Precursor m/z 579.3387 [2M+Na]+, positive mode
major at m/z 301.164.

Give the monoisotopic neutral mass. 278.1743. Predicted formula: C14H22N4O2. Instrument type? Bruker timsTOF Pro 2. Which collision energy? 20/40/60 eV combined. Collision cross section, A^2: 272.4.
